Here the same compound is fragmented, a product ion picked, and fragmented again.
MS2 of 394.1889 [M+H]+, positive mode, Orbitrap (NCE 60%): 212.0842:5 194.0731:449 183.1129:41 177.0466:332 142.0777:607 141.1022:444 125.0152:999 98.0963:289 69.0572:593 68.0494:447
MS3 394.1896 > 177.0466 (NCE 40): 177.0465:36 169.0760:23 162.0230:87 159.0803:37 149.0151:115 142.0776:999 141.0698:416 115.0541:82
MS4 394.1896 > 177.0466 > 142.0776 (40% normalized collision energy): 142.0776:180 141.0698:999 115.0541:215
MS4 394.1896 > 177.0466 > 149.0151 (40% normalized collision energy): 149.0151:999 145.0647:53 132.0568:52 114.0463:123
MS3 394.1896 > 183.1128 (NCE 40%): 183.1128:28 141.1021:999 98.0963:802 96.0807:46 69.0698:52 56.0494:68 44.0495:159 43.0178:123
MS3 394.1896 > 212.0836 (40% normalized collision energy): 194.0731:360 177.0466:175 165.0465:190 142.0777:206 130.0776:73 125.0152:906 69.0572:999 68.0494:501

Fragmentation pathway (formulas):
C20H29ClN3O3+ -(C9H19N3O3)-> C11H10Cl+ -(Cl)-> C11H10+
C20H29ClN3O3+ -(C9H19N3O3)-> C11H10Cl+ -(C2H4)-> C9H6Cl+
C20H29ClN3O3+ -(C11H14ClNO)-> C9H15N2O2+
C20H29ClN3O3+ -(C9H14N2O2)-> C11H15ClNO+
formula: C20H28ClN3O3
smiles: CC(=O)N1CCC(CNC(=O)N2CCC(O)(Cc3cccc(Cl)c3)C2)CC1
